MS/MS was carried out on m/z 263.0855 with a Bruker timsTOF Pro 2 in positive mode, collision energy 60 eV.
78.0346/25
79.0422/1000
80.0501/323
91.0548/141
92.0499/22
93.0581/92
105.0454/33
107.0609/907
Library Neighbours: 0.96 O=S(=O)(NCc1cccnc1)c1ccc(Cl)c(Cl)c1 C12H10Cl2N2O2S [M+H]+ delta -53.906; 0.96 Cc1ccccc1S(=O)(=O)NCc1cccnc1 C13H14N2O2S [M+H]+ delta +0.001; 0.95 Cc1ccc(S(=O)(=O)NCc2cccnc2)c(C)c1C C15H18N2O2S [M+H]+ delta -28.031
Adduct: [M+H]+
Neutral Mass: 262.0776
Candidate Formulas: C13H11F5 (+0.5 ppm), C13H14N2O2S (+2.4 ppm), C10H18ClF3S (+4.7 ppm), C7H17Cl2FN4O (+7.2 ppm), C14H15O3P (+8.9 ppm); 33 CHNOPSFCl formulas within 10 ppm
Formula: C13H14N2O2S
Groups: sulfonamide, benzene ring, pyridine
Smiles: O=S(=O)(Cc1ccccc1)NCc1cccnc1
Name: 1-phenyl-N-[(pyridin-3-yl)methyl]methanesulfonamide
